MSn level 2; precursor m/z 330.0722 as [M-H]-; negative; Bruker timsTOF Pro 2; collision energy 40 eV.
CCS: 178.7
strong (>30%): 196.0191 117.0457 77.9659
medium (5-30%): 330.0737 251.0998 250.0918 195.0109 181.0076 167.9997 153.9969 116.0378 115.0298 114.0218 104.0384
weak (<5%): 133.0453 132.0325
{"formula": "C16H14FN3O2S", "smiles": "N#Cc1cc(S(N)(=O)=O)ccc1NC1CCc2ccc(F)cc21"}
